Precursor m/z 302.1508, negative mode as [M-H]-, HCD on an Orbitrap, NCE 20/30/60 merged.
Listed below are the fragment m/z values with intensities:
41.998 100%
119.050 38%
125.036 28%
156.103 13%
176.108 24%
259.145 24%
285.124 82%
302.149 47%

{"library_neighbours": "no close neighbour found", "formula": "C16H21N3O3", "precursor_ion": "C16H20N3O3-", "smiles": "NC(=O)NC1(C(=O)N2CCC(c3ccc(O)cc3)CC2)CC1"}
